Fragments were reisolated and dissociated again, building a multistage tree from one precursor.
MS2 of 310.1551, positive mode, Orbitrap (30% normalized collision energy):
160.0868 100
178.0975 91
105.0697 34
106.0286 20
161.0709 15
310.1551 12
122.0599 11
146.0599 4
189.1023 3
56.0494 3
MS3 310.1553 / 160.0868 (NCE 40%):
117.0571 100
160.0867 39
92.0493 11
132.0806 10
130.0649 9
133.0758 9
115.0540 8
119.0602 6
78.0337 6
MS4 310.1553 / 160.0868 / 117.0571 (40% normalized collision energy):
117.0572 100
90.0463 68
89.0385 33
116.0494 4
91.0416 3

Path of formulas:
C18H20N3O2+, minus C9H10O2 gives C9H10N3+, minus CH3N2 gives C8H7N+
{"adduct": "[M+H]+", "formula": "C18H19N3O2", "smiles": "CC1=NN(C(=O)Cc2ccc(C)cc2)C(O)(c2cccnc2)C1"}
